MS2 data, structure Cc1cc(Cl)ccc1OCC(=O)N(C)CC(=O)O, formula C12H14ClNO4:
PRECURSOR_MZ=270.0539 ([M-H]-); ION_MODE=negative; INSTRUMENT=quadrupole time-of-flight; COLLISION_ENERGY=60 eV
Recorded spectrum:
141.0127 1.00; 141.0185 0.56
77.0418 0.26; 105.0347 0.23
